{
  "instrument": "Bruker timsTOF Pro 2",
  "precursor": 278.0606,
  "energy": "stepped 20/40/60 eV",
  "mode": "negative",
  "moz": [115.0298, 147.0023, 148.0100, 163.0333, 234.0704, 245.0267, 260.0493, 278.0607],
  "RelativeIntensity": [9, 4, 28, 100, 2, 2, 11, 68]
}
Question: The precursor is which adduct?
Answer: [M-H]-
Question: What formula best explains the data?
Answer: C12H13N3O3S
Question: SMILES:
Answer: CC(NC(=O)c1cn(C)nc1-c1cccs1)C(=O)O
